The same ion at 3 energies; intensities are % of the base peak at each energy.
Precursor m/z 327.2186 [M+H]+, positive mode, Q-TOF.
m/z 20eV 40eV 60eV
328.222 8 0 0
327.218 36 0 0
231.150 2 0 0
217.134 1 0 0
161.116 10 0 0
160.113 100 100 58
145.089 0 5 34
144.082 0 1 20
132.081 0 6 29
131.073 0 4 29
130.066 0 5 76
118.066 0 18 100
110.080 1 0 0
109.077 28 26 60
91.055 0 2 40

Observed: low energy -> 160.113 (C11H14N+) base peak; high energy -> 118.066 (C8H8N+) base peak.
Key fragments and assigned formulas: 160.113 C11H14N+, 145.089 C10H11N+, 144.082 C10H10N+, 132.081 C9H10N+, 131.073 C9H9N+, 130.066 C9H8N+, 118.066 C8H8N+, 109.077 C6H9N2+. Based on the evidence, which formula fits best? C19H26N4O. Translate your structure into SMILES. Cc1c(CNC(=O)CCN2c3ccccc3CCC2C)cnn1C. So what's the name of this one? N-[(1,5-dimethyl-1H-pyrazol-4-yl)methyl]-3-(2-methyl-1,2,3,4-tetrahydroquinolin-1-yl)propanamide.
